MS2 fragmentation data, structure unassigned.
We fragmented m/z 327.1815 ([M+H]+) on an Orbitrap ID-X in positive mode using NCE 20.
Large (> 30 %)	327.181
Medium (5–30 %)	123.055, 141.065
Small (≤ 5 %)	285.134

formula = C18H22N4O2
smiles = C(CC)N1C(=O)CCc2cc(NC(=O)c3ccn(CC)n3)ccc21
name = 1-ETHYL-N-(2-OXO-1-PROPYL-1,2,3,4-TETRAHYDROQUINOLIN-6-YL)-1H-PYRAZOLE-3-CARBOXAMIDE
